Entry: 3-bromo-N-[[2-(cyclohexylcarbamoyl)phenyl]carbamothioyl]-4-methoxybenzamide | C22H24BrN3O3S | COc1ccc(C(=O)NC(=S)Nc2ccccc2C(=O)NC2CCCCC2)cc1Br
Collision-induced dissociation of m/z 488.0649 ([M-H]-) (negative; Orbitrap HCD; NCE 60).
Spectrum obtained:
• 177.0113, 1.00 "C8H5N2OS-"
• 57.9750, 0.70 "CNS-"
• 78.9180, 0.48 "Br-"
• 259.0891, 0.05
• 123.0916, 0.03
• 186.0295, 0.02
• 134.0059, 0.02 "C7H4NS-"
• 160.0503, 0.02
